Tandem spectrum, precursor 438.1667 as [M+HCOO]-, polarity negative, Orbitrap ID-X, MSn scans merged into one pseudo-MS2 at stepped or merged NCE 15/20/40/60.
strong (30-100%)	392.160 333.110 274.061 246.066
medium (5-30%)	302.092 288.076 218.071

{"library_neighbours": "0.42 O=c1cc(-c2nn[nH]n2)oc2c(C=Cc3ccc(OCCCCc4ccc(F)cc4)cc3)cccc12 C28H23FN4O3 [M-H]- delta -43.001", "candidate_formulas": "C22H23N3O4 (-0.9 ppm), C18H27F3NO3P (+1.1 ppm), C13H29ClFN3O7 (+1.8 ppm); 45 CHNOPSFCl formulas within 5 ppm", "formula": "C22H23N3O4", "neutral_losses": "CH2O2 (formic acid from the adduct) to 392.160", "class": "Organoheterocyclic compounds > Diazanaphthalenes > Benzodiazines", "smiles": "C#Cc1cccc(Nc2ncnc3cc(OCCOC)c(OCCOC)cc23)c1", "name": "Erlotinib"}
